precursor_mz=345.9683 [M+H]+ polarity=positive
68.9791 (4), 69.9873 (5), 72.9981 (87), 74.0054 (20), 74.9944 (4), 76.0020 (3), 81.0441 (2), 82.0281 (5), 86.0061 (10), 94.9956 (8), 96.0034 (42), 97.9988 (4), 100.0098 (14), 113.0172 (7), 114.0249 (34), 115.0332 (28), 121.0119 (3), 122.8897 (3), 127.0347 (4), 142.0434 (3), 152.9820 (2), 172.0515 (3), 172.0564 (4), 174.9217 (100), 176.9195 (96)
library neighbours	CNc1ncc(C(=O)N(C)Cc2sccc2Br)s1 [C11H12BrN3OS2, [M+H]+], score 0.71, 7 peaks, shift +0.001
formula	C11H12BrN3OS2
fragments	174.9217 C5H4BrS+; 114.0249 C4H6N2S+; 96.0034 C5H4S+
smiles	CNc1ncc(C(=O)N(C)Cc2cc(Br)cs2)s1
instrument	Bruker timsTOF Pro 2
collision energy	60 eV
ccs	172.5
